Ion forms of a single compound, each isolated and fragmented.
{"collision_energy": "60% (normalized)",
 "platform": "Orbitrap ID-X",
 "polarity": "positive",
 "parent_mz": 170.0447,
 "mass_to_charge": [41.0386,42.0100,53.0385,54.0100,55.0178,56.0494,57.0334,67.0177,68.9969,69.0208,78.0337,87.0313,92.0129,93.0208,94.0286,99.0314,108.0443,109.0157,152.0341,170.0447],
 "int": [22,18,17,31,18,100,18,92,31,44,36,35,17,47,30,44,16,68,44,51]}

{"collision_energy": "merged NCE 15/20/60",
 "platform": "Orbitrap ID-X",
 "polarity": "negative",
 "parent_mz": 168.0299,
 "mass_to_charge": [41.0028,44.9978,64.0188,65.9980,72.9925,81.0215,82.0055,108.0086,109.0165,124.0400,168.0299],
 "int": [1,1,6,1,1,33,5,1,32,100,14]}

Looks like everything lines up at 169.0374 from 170.0447 as [M+H]+, 169.0372 from 168.0299 as [M-H]- neutral.
Q: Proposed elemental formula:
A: C7H7NO4
Q: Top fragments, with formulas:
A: from the [M-H]- precursor, 124.0400 C6H6NO2-; 109.0165 C5H3NO2-; 81.0215 C4H3NO-; 64.0188 C4H2N-
Q: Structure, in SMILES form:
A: COc1cc[nH]c(=O)c1C(=O)O
